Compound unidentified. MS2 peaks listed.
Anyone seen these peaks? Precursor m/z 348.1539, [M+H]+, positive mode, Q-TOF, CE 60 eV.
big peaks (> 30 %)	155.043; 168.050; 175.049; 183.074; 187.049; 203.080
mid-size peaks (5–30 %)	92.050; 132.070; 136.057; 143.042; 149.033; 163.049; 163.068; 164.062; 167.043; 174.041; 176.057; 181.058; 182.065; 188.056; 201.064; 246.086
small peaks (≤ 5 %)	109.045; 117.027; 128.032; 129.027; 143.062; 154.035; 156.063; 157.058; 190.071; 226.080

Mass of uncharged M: 347.1457
Formula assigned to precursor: C15H21F3N3O3+
Major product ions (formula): 203.080 C11H11N2O2+; 188.056 C8H7F3N2+; 187.049 C8H6F3N2+; 175.049 C7H6F3N2+; 149.033 C5H4F3N2+
State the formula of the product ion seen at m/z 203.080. C11H11N2O2+
What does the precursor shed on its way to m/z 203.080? C4H10F3NO
What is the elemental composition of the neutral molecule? C15H20F3N3O3
How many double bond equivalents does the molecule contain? 6
Which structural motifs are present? carbamate; piperidine; imidazole; trifluoromethyl
Structure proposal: O=C(OCC1CCCO1)N1CCC(c2ncc(C(F)(F)F)[nH]2)CC1
